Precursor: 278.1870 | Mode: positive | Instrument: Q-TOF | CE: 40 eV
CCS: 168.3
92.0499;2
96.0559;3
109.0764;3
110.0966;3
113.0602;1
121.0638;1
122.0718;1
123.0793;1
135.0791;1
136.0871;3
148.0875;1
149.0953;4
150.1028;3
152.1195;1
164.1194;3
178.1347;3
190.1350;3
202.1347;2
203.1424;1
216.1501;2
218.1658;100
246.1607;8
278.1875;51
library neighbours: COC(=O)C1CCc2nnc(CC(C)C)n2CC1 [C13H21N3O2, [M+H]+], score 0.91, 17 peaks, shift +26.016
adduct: [M+H]+
formula: C15H23N3O2
fragments: 246.1607 C14H20N3O+, 218.1658 C13H20N3+, 164.1194 C9H14N3+
smiles: COC(=O)C1CCc2nnc(CC3CCCC3)n2CC1
